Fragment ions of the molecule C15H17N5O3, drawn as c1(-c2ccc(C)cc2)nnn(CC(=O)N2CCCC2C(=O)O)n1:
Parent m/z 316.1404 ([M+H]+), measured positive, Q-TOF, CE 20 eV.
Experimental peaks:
#1 [171.078 100]
#2 [288.136 97]
#3 [161.083 92] [C8H9N4+]
#4 [156.067 70] [C7H10NO3+]
#5 [316.139 57]
#6 [128.071 38] [C6H10NO2+]
#7 [145.077 34]
#8 [114.054 19] [C5H8NO2+]
Collision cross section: 177.2
